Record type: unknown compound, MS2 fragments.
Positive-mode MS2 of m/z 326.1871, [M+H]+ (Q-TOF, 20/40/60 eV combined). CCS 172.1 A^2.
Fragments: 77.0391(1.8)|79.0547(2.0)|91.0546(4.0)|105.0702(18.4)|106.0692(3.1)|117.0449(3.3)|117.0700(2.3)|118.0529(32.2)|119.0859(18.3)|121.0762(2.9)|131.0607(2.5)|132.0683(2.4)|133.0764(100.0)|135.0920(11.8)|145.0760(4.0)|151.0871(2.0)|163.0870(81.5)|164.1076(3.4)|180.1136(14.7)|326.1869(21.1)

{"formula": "C19H23N3O2", "smiles": "Cc1ccccc1CCC(=O)NC1(c2ncccn2)CCOCC1"}
